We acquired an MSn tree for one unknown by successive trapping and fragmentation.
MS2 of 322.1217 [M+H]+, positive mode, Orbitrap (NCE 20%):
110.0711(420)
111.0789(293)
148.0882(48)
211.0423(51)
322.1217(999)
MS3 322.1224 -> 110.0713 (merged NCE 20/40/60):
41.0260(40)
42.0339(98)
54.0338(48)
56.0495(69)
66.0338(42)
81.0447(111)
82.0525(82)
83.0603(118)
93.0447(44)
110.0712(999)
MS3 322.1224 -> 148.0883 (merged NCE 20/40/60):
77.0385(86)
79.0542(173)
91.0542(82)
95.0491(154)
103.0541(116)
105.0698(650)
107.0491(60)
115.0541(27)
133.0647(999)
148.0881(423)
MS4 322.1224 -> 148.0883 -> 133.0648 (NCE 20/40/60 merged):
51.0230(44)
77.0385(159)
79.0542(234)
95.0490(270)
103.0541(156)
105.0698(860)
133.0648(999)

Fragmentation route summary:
C15H20N3O3S+ -(C10H12O3S)-> C5H8N3+
C15H20N3O3S+ -(C5H8N3O2S)-> C10H12O+ -(CH3)-> C9H9O+
{"formula": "C15H19N3O3S", "smiles": "CN(c1ccn(C)n1)S(=O)(=O)c1ccc2c(c1)CC(C)(C)O2"}
